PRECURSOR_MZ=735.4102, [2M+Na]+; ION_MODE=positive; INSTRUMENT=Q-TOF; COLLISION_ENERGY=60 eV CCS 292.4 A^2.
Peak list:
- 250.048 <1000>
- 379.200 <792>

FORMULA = C21H28N2O3
SMILES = CCC(CC)CN(CC)C(=O)c1cc(-c2ccc(O)cc2)c(C)[nH]c1=O
